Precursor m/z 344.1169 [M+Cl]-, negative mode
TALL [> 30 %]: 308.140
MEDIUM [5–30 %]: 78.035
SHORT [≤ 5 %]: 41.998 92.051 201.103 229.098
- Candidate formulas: C18H19N3O2 (-0.7 ppm), C13H20ClN7 (+2.0 ppm), C11H19N9S (-3.0 ppm), C15H20FN3O3 (-4.4 ppm); 14 CHNOPSFCl formulas within 5 ppm
- Predicted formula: C18H19N3O2
- Label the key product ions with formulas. 308.140 C18H18N3O2-; 78.035 C5H4N-; 41.998 CNO-
- In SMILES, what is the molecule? O=C(Nc1cccc(C(=O)N2CCCCC2)c1)c1ccncc1
- State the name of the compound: N-[3-(1-piperidinylcarbonyl)phenyl]isonicotinamide
- MS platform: Orbitrap ID-X, MSn scans merged into one pseudo-MS2
- Which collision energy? NCE 15/20/40/60 merged
